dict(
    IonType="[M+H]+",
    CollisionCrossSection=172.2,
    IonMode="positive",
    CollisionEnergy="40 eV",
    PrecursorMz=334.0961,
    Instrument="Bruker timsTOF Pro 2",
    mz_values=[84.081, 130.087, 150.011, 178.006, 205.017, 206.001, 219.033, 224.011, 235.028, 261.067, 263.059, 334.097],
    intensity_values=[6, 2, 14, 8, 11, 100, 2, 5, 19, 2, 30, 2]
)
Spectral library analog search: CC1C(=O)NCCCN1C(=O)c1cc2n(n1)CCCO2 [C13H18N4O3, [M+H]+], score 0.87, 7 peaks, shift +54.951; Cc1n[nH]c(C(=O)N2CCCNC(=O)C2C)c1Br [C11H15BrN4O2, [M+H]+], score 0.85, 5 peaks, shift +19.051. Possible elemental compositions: C16H16ClN3O3 (+2.4 ppm), C11H16ClF4N3O2 (+6.3 ppm), C9H21ClN3O6P (+9.5 ppm); 76 CHNOPSFCl formulas within 10 ppm. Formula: C16H16ClN3O3. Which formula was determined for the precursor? C16H17ClN3O3+. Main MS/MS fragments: 263.059 C13H12ClN2O2+, 235.028 C11H8ClN2O2+, 206.001 C10H5ClNO2+, 205.017 C10H6ClN2O+, 150.011 C8H5ClN+. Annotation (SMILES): CC1C(=O)NCCCN1C(=O)c1coc(-c2ccccc2Cl)n1.
